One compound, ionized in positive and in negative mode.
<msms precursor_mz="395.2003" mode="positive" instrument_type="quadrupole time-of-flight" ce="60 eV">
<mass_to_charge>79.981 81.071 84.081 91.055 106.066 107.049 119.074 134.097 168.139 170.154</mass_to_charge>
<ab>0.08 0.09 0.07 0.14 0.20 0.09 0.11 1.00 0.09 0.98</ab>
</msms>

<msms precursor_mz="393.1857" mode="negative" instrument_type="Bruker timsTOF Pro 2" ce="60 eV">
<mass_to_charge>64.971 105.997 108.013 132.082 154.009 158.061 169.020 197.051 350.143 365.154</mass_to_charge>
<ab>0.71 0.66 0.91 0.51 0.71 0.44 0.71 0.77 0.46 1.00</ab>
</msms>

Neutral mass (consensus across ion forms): 394.1930 from 395.2003 as [M+H]+, 394.1930 from 393.1857 as [M-H]-
Assigned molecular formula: C20H30N2O4S
Label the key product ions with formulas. from the [M+H]+ precursor, 170.154 C10H20NO+, 134.097 C9H12N+, 119.074 C8H9N+, 106.066 C7H8N+, 91.055 C7H7+
Top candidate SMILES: C(C(=O)N1CCC(C2CCCOC2)CC1)c1ccc(S(=O)(=O)NCC)cc1
